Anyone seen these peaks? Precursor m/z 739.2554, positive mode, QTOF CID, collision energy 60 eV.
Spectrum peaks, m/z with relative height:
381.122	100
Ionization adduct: [2M+Na]+. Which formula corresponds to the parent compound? C19H19FN2O4.
